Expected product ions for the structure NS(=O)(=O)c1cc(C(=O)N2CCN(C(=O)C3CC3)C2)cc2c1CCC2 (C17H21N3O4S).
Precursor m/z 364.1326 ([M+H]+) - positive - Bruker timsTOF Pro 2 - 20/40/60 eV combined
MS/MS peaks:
103.055=2% / 115.055=37% C9H7+ / 123.092=17% C7H11N2+ / 131.050=6% / 143.050=72% C10H7O+ / 159.045=6%
207.012=5% C10H7O3S+ / 224.038=100% C10H10NO3S+ / 266.096=11% C12H16N3O2S+ / 267.081=13% C12H15N2O3S+ / 278.096=11% C13H16N3O2S+ / 296.107=11% C13H18N3O3S+
364.134=44% C17H22N3O4S+
CCS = 181.2
